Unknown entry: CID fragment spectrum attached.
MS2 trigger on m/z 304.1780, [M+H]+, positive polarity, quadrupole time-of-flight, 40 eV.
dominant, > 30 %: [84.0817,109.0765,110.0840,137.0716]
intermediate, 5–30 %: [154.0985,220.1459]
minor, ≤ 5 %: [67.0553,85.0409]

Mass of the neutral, [M+H]+ basis: 304.1780 - 1.0073 = 303.1707 Da
The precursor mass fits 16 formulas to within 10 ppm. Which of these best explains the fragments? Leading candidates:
C12H22FN5O3 +0.2 ppm, 100%
C13H26N3O3P -1.5 ppm, 100%
C15H21N5O2 +4.0 ppm, 100%
C10H22ClN9 +6.8 ppm, 95%
C12H25N5O2S -7.2 ppm, 97%
Equal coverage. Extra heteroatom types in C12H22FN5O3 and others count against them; C15H21N5O2 stands (+4.0 ppm, RDBE 8).
Annotated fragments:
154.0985 C7H12N3O+, loss of C8H10N2O
137.0716 C7H9N2O+, loss of C8H13N3O
110.0840 C6H10N2+, loss of C9H12N3O2
109.0765 C6H9N2+, loss of C9H13N3O2
84.0817 C5H10N+, loss of C10H12N4O2
Verdict: 2-(1,3-dimethyl-1H-pyrazol-5-yl)-N-[(1S,2R)-2-(1H-pyrazol-4-yloxy)cyclopentyl]acetamide, formula C15H21N5O2, SMILES Cc1cc(CC(=O)NC2CCCC2Oc2cn[nH]c2)n(C)n1.
